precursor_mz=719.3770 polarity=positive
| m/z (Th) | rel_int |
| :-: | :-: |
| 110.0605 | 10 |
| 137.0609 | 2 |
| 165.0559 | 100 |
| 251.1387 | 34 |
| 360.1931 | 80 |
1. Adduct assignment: [2M+H]+
2. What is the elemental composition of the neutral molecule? C19H25N3O4
3. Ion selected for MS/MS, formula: C38H51N6O8+
4. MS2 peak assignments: 360.1931 C19H26N3O4+; 251.1387 C13H19N2O3+; 165.0559 C9H9O3+; 110.0605 C6H8NO+
5. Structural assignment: COc1ccc(C(=O)N2CCN(Cc3c(C)noc3C)CC2)cc1OC
6. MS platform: Bruker timsTOF Pro 2
7. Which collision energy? 20/40/60 eV combined
8. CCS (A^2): 279.4
